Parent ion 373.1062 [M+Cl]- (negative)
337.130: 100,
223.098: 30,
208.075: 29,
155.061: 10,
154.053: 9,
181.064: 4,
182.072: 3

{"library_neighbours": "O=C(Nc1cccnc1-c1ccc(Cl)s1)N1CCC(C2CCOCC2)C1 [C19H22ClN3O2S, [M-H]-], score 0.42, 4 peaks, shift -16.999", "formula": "C18H18N4O3", "neutral_losses": "ClH (hydrogen chloride) to 337.130", "rdbe": "12", "groups": "amide, alcohol, benzene ring, pyridine, pyrazole", "smiles": "Cc1nn(-c2ccccc2)c2ncc(NC(=O)C3(O)CCOC3)cc12", "instrument": "Orbitrap ID-X", "collision_energy": "merged NCE 15/20/60"}
